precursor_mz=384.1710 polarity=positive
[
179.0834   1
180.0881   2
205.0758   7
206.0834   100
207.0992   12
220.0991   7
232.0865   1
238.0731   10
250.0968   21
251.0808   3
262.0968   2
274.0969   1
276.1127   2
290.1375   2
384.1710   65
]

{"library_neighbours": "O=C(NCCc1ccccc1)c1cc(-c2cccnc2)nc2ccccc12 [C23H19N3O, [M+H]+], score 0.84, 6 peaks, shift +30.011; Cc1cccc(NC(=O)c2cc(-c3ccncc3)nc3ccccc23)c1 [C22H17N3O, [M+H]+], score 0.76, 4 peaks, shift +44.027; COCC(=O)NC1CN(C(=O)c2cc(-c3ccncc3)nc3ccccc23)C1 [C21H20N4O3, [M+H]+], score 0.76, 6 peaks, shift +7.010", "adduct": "[M+H]+", "neutral_mass": "383.1634", "formula": "C24H21N3O2", "fragments": "250.0968 C15H12N3O+; 206.0834 C14H10N2+; 205.0758 C14H9N2+", "smiles": "O=C(NC(CO)Cc1ccccc1)c1cc(-c2ccncc2)nc2ccccc12", "instrument": "Orbitrap ID-X", "collision_energy": "stepped or merged NCE 20/60"}
